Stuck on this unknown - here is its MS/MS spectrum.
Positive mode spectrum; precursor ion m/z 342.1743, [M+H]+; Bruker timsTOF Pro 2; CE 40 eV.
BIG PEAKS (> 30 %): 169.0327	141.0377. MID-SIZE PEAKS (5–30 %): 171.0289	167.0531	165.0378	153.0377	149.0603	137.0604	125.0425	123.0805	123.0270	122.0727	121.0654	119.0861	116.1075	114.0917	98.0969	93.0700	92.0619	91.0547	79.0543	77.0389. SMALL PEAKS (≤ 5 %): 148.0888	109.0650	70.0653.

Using [M+H]+, the arithmetic 342.1743 - 1.0073 gives 341.1670 Da for M.
Neutral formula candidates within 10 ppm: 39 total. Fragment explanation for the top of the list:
C16H25FN3O2P +0.5 ppm, 63%
C15H21F2N5O2 +2.0 ppm, 63%
C17H27NO4S +2.8 ppm, 99%
C15H24FN5OS -4.5 ppm, 72%
Result: C17H27NO4S explains the most MS/MS signal at +2.8 ppm, RDBE 5.
Subformula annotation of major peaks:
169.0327 C8H9O2S+, loss of C9H19NO2
165.0378 C9H9OS+, loss of C8H19NO3
153.0377 C8H9OS+, loss of C9H19NO3
141.0377 C7H9OS+, loss of C10H19NO3
125.0425 C7H9S+, loss of C10H19NO4
116.1075 C6H14NO+, loss of C11H14O3S
98.0969 C6H12N+, loss of C11H16O4S
91.0547 C7H7+, loss of C10H21NO4S
79.0543 C6H7+, loss of C11H21NO4S
Which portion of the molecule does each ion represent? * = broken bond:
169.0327 *c1cc(C)c(C)cc1S(*)(=O)=O
116.1075 *N1CC(C)OC(C)C1
This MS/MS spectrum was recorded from CCCOc1cc(C)c(C)cc1S(=O)(=O)N1CC(C)OC(C)C1, which has the formula C17H27NO4S.
